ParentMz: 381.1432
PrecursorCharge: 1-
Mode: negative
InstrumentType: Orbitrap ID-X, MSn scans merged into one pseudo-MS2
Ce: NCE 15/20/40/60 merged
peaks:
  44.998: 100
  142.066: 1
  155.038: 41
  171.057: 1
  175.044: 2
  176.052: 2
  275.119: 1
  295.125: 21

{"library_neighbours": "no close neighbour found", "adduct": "[M+HCOO]-", "candidate_formulas": "C18H19F3N2O (+0.1 ppm), C10H21ClF4N6 (-0.7 ppm), C13H25FN4OS2 (-1.1 ppm), C10H23F3N4O3S (+2.1 ppm); 24 CHNOPSFCl formulas within 5 ppm", "formula": "C18H19F3N2O", "precursor_ion": "C19H20F3N2O3-", "smiles": "NC(CNC(=O)CC(c1ccccc1)C(F)(F)F)c1ccccc1"}
